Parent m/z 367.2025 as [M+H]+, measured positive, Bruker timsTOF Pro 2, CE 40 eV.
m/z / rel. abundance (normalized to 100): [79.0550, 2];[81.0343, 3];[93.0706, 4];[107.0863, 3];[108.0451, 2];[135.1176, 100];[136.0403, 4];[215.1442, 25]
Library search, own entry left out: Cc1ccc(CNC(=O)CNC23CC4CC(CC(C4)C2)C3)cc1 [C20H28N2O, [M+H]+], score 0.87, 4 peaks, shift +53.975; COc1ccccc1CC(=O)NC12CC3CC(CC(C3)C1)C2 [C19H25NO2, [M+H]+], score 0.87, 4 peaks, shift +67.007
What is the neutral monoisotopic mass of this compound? 366.1943
Identify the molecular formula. C22H26N2O3
Identify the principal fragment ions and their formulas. 215.1442 C15H19O+; 136.0403 C7H6NO2+; 135.1176 C10H15+; 107.0863 C8H11+; 93.0706 C7H9+
Total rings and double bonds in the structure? 11
Structure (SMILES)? O=C(Cn1ccccc1=O)N(Cc1ccco1)C12CC3CC(CC(C3)C1)C2
